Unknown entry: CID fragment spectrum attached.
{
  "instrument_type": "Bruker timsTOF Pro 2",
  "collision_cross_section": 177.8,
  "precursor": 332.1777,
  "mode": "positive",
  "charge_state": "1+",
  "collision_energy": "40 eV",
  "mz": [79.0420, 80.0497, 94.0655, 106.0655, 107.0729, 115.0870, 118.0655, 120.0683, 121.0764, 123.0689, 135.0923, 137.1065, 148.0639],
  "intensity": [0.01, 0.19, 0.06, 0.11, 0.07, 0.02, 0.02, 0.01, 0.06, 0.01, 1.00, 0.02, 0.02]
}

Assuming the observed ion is [M+H]+, M is 332.1777 - 1.0073 = 331.1704 Da.
Accurate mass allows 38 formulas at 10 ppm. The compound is C18H22FN3O2 (+2.5 ppm, 9 rings plus double bonds).
Fragments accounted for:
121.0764 C7H9N2+, loss of C11H14FNO2
107.0729 C7H9N+, loss of C11H14FN2O2
106.0655 C7H8N+, loss of C11H15FN2O2
94.0655 C6H8N+, loss of C12H15FN2O2
80.0497 C5H6N+, loss of C13H17FN2O2
Here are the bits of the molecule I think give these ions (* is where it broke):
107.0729 *C(C)c1ccncc1
106.0655 *C(C)c1ccncc1
94.0655 *C(*)c1ccncc1
80.0497 *c1ccncc1
Best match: CC(CNC(=O)N(C)C(C)c1ccncc1)Oc1ccccc1F [C18H22FN3O2]
